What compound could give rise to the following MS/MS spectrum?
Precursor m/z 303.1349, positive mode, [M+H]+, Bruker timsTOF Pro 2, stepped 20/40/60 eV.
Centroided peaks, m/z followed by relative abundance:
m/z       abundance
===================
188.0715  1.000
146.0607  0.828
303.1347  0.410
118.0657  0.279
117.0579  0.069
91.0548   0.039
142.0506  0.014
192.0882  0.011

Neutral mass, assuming [M+H]+: 303.1349 - 1.0073 = 302.1276 Da.
Accurate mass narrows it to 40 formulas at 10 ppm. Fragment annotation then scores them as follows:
C16H18N2O4 +3.2 ppm, 99%
C10H19N6O3P +6.6 ppm, 99%
C9H15FN8O3 +8.3 ppm, 99%
Equal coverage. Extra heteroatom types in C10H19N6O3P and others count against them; C16H18N2O4 stands (+3.2 ppm, RDBE 9).
Reading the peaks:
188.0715 C11H10NO2+, loss of C5H9NO2
146.0607 C9H8NO+, loss of C7H11NO3
118.0657 C8H8N+, loss of C8H11NO4
117.0579 C8H7N+, loss of C8H12NO4
91.0548 C7H7+, loss of C9H12N2O4; benzyl/tropylium
Candidate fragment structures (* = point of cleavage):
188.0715 *C(=O)c1ccc2c(c1)CCN2C(C)=O
118.0657 *c1ccc2c(c1)CCN2*
117.0579 *c1ccc2c(c1)CCN2*
Solution: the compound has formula C16H18N2O4 and SMILES CC(=O)N1CCc2cc(C(=O)N3CCC(C(=O)O)C3)ccc21.
